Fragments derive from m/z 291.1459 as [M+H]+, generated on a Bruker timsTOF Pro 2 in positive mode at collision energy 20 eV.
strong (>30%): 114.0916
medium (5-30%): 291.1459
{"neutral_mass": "290.1379", "formula": "C14H18N4O3", "precursor_ion": "C14H19N4O3+", "fragments": "114.0916 C6H12NO+", "rdbe": "8", "smiles": "CC(C(=O)Nc1ccc2[nH]c(=O)[nH]c2c1)N1CCOCC1", "name": "2-(morpholin-4-yl)-N-(2-oxo-2,3-dihydro-1H-1,3-benzodiazol-5-yl)propanamide"}
